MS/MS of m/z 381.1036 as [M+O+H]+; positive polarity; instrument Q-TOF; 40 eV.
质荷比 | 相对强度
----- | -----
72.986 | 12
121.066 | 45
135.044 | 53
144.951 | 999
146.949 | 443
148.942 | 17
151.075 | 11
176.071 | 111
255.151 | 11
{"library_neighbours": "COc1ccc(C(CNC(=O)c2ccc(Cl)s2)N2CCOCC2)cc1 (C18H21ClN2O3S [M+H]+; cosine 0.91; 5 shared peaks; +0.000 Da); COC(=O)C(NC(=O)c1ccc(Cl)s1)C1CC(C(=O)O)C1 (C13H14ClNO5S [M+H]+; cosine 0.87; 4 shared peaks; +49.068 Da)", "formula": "C18H21ClN2O2S", "name": "5-chloro-N-[2-(2-methoxyphenyl)-2-(pyrrolidin-1-yl)ethyl]thiophene-2-carboxamide", "smiles": "COc1ccccc1C(CNC(=O)c1ccc(Cl)s1)N1CCCC1"}
